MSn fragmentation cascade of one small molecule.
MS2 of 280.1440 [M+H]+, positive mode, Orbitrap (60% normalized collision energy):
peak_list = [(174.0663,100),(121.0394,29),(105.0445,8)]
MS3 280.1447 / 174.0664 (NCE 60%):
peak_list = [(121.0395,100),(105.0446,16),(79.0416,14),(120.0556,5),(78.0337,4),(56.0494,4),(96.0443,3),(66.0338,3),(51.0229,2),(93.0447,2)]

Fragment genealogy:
C17H18N3O+, minus C8H10 gives C9H8N3O+
Formula: C17H17N3O
Smiles: CCC(Cc1ccccc1)c1nc(-c2cccnc2)no1
